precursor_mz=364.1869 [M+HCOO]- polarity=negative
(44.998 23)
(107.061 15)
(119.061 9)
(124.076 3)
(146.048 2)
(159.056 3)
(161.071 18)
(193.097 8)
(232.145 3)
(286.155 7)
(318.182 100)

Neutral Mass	319.1896
Candidate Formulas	C12H26ClN7O (-0.1 ppm), C11H26N7O2P (+0.4 ppm), C12H25F4N3O2 (+1.3 ppm), C17H25N3O3 (-2.8 ppm), C15H24F3N3O (+4.9 ppm); 9 CHNOPSFCl formulas within 5 ppm
Formula	C17H25N3O3
Smiles	COC(C)C(=O)Nc1cccc(NC(=O)CCC2CCNC2)c1
Instrument	Orbitrap ID-X
Collision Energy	stepped or merged NCE 15/20/60
